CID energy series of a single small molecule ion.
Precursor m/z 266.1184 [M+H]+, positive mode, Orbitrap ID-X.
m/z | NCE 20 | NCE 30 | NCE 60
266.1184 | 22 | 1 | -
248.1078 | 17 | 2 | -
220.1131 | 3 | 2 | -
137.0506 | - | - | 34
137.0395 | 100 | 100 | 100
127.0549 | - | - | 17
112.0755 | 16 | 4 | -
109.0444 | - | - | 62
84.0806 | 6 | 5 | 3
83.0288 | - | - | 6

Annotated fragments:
248.1078 C14H15FNO2+, 137.0395 C8H6FO+, 112.0755 C6H10NO+, 109.0444 C7H6F+
MolecularFormula:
C14H16FNO3
Identify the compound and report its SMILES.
Cc1cc(C(=O)N2CCCC(C(=O)O)C2)ccc1F
